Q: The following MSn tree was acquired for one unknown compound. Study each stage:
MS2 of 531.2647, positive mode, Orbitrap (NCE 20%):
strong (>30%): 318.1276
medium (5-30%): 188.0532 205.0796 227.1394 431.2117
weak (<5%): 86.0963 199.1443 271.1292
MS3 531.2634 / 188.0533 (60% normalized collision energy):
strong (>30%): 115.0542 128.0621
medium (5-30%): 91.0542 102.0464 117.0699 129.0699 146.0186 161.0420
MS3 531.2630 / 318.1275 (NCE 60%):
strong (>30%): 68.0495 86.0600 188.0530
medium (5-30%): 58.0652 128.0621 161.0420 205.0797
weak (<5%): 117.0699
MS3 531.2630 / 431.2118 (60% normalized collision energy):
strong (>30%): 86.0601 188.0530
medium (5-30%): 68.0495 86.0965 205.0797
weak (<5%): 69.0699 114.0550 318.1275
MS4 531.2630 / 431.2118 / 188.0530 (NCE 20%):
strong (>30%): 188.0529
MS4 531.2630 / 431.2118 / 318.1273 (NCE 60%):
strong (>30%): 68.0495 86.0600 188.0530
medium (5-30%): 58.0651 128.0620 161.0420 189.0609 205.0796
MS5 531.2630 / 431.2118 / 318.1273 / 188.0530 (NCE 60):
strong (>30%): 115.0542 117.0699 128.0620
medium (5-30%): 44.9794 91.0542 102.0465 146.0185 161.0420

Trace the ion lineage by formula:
C27H39N4O5S+, minus C16H29N3O5 gives C11H10NS+
C27H39N4O5S+, minus C5H8O2 gives C22H31N4O3S+, minus C11H21N3O3 gives C11H10NS+
C27H39N4O5S+, minus C5H8O2 gives C22H31N4O3S+, minus C6H11NO gives C16H20N3O2S+, minus C5H10N2O2 gives C11H10NS+
State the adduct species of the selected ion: [M+H]+
Best-fit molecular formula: C27H38N4O5S
Structure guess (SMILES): Cc1ncsc1-c1ccc(CNC(=O)C2CC(O)CN2C(=O)C(NC(=O)OC(C)(C)C)C(C)(C)C)cc1
Structure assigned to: (S,R,S)-AHPC-Boc
